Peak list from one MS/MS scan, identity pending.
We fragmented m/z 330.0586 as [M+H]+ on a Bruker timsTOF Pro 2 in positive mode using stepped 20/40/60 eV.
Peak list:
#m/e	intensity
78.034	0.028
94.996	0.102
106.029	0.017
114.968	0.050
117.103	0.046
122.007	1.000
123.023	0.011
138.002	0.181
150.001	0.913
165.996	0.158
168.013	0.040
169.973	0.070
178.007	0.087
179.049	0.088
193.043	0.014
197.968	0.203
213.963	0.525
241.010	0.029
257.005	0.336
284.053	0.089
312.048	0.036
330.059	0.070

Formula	C12H15N3O4S2
Smiles	CCNC(=O)C(C)NS(=O)(=O)c1ccc2[nH]c(=O)sc2c1
